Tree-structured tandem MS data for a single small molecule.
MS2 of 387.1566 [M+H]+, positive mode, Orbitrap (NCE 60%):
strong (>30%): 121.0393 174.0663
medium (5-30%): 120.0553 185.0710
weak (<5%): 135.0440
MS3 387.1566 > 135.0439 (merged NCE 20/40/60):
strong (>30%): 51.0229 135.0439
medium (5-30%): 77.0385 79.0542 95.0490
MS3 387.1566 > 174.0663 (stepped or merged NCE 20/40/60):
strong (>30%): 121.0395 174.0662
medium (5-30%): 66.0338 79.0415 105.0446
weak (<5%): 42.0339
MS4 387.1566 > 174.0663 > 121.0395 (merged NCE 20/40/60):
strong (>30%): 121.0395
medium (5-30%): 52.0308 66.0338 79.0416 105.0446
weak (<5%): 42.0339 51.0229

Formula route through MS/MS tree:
C21H19N6O2+ -(C12H11N3O)-> C9H8N3O+ -(C3H3N)-> C6H5N2O+
Question: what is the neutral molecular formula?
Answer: C21H18N6O2
Question: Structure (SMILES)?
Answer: Cc1c(C(=O)N2CC(c3nc(-c4ccncc4)no3)C2)cnn1-c1ccccc1
